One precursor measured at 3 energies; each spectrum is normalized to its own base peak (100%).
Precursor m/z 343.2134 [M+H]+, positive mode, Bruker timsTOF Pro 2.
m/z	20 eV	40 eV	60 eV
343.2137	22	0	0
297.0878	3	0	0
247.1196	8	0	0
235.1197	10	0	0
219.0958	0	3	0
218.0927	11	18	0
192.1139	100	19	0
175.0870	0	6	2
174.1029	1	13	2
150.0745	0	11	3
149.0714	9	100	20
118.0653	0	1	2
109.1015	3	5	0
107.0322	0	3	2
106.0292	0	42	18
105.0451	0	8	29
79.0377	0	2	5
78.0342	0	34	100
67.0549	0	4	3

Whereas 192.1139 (C10H14N3O+) is the most intense fragment under gentle conditions, 78.0342 (C5H4N+) prevails under harsh ones.
Fragments: 235.1197 C11H15N4O2+; 218.0927 C11H12N3O2+; 192.1139 C10H14N3O+; 174.1029 C10H12N3+; 149.0714 C8H9N2O+; 106.0292 C6H4NO+; 105.0451 C6H5N2+; 78.0342 C5H4N+
Formula: C19H26N4O2
Smiles: O=C(NCCC1=CCCCC1)N1CCN(C(=O)c2ccccn2)CC1
